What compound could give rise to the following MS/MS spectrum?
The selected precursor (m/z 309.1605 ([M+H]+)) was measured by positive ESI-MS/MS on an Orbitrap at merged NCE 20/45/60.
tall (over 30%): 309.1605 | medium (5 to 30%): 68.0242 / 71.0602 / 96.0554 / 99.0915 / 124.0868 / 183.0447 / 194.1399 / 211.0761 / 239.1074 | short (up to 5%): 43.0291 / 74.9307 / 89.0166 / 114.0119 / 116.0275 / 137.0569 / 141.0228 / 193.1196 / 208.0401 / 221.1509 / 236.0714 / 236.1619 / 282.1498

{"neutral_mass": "308.1532", "precursor_ion": "C12H21N8S+", "fragments": "194.1399 C9H16N5+, 68.0242 C2H2N3+", "formula": "C12H20N8S", "rdbe": "7", "groups": "aniline nitrogen; thioether", "smiles": "CCNc1nc(N(CC)CC)nc(-n2cnc(SC)n2)n1", "name": "N2,N2,N4-TRIETHYL-6-[3-(METHYLSULFANYL)-1H-1,2,4-TRIAZOL-1-YL]-1,3,5-TRIAZINE-2,4-DIAMINE"}
